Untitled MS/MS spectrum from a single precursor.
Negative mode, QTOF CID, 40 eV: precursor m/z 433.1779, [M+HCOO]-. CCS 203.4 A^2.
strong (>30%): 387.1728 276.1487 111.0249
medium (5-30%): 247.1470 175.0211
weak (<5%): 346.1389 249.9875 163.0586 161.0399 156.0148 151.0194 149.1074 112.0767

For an [M+HCOO]- ion, the uncharged species has mass 433.1779 - 44.9982 = 388.1797 Da.
The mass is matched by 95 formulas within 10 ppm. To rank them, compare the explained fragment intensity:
C12H27F2N6O4P -0.6 ppm, 99%
C21H25FN2O4 -0.4 ppm, 98%
C22H21FN6 -3.8 ppm, 98%
Tied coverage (C21H25FN2O4 / C12H27F2N6O4P). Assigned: C21H25FN2O4 | -0.4 ppm | RDBE 10
Fragment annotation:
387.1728 C21H24FN2O4-, loss of formic acid from the adduct (CH2O2)
149.1074 C9H13N2-, loss of C13H13FO6
111.0249 C6H4FO-, loss of C16H22N2O5
We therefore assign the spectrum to CC(C)C(=O)NC1CCN(C(=O)c2ccc(COc3ccc(F)cc3)o2)CC1, a compound of formula C21H25FN2O4.
